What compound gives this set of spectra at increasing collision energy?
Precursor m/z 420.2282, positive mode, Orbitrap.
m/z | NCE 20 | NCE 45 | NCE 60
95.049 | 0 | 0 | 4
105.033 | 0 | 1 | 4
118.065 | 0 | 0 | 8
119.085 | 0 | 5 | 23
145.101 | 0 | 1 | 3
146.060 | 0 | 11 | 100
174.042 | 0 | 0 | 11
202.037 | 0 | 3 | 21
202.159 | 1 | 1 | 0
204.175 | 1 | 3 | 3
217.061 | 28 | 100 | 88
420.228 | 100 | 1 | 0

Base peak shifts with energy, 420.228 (C25H30N3O3+) first, then 146.060 (C9H8NO+) at the top of the ramp.
Adduct	[M+H]+
Formula	C25H29N3O3
Smiles	Cc1ccc(CC2CCN(C(=O)c3ccc(C4(C)NC(=O)NC4=O)cc3)CC2)cc1C
